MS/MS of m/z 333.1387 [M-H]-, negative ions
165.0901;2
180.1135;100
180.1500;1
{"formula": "C16H22N4O2S", "fragments": "180.1135 C9H14N3O-", "smiles": "C1CCC(c2cc(NC(=O)NC(C)c3cccs3)n(C)n2)CO1", "instrument": "Orbitrap ID-X", "collision_energy": "NCE 30"}
